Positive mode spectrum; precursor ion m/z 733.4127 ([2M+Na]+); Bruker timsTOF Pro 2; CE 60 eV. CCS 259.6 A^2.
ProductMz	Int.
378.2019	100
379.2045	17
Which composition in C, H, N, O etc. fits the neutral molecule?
C18H25N7O
Parent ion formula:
C36H50N14NaO2+
Assigned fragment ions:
378.2019 C18H25N7NaO+
